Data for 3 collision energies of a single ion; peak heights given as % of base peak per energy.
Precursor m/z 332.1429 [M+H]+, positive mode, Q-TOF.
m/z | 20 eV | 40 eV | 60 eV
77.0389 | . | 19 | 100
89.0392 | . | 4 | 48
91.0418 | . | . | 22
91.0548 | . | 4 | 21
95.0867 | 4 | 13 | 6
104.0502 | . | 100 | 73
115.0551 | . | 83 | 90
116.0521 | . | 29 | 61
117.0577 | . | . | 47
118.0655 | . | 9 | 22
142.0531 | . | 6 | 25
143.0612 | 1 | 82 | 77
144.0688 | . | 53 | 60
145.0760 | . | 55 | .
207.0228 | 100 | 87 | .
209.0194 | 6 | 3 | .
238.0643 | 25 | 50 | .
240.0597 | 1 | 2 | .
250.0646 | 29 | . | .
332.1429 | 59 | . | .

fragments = 250.0646 C11H12N3O2S+; 238.0643 C10H12N3O2S+; 145.0760 C9H9N2+; 144.0688 C9H8N2+; 143.0612 C9H7N2+; 142.0531 C9H6N2+; 116.0521 C5H10NS+; 95.0867 C7H11+
formula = C17H21N3O2S
smiles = CN(C(C1CC1)C1CC1)S(=O)(=O)c1cnn(-c2ccccc2)c1
